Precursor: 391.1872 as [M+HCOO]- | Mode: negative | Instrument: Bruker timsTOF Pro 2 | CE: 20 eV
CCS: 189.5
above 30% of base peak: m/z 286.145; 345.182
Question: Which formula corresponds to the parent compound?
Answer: C19H26N2O4
Question: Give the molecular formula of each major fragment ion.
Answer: 345.182 C19H25N2O4-, 286.145 C17H20NO3-
Question: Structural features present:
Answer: amide, alcohol, benzene ring, piperidine
Question: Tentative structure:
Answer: NC(=O)CC1(O)CCCN(C(=O)c2cccc(OC3CCCC3)c2)C1
